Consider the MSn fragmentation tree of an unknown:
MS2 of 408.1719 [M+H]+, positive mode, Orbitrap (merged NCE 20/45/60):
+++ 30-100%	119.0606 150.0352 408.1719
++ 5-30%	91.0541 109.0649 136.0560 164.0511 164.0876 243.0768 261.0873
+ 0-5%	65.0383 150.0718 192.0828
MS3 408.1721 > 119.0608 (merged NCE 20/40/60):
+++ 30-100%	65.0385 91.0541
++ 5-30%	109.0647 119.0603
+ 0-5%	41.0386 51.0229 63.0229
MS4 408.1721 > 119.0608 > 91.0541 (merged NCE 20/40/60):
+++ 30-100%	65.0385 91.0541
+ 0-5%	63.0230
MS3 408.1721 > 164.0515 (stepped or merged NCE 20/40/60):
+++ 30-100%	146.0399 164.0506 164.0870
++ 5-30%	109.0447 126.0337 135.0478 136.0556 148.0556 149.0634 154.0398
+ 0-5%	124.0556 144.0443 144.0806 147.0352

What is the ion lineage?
C23H23FN3O3+ -(C14H16N2O2)-> C9H7FNO+
- Best-fit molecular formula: C23H22FN3O3
- Best-matching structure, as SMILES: COc1cc(=O)n(-c2ccccc2C)nc1C(=O)N1c2ccc(F)cc2CCC1C
